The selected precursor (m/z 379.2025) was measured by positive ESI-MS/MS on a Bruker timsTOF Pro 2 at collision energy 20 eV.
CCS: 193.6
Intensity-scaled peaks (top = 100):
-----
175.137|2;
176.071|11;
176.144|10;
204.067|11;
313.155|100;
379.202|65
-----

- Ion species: [M+H]+
- Candidate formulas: C16H32ClN4O2P (+0.2 ppm), C23H26N2O3 (+2.3 ppm), C16H23FN8O2 (+6.4 ppm), C13H27ClF4N6 (+8.0 ppm); 62 CHNOPSFCl formulas within 10 ppm
- What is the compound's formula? C23H26N2O3
- Putative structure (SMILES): CC(C)c1ccc2c(c1)CCCN2C(=O)CN1C(=O)C2C3C=CC(C3)C2C1=O
